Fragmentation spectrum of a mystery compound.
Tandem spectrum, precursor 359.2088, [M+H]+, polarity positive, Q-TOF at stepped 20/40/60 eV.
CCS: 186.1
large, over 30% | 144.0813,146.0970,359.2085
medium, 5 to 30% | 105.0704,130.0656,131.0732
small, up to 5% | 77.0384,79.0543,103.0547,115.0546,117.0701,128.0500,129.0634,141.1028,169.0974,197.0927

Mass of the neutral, [M+H]+ basis: 359.2088 - 1.0073 = 358.2015 Da
44 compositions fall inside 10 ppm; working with C19H26N4O3 (+2.9 ppm; RDBE 9).
Main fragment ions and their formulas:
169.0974 C8H13N2O2+, loss of C11H14N2O
146.0970 C10H12N+, loss of C9H15N3O3
144.0813 C10H10N+, loss of C9H17N3O3
131.0732 C9H9N+, loss of C10H18N3O3
130.0656 C9H8N+, loss of C10H19N3O3
105.0704 C8H9+, loss of C11H18N4O3
103.0547 C8H7+, loss of C11H20N4O3
Cleavage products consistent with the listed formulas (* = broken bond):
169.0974 *CCCN1C(=O)NC(C)(C)C1=O
146.0970 *C1CN(C)Cc2ccccc21
144.0813 *C1CN(C)Cc2ccccc21
131.0732 *C1CN(*)Cc2ccccc21
Output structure CN1Cc2ccccc2C(NC(=O)CCCN2C(=O)NC(C)(C)C2=O)C1, formula C19H26N4O3.
